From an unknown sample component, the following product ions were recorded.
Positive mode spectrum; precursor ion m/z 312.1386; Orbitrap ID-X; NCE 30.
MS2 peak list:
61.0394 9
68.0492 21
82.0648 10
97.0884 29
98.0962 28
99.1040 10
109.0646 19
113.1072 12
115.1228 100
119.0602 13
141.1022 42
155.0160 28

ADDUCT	[M+H]+
FORMULA	C14H21N3O3S
CLASS	Benzenoids > Benzene and substituted derivatives > Benzenesulfonamides
SMILES	Cc1ccc(S(=O)(=O)NC(=O)NN2CCCCCC2)cc1
NAME	tolazamide
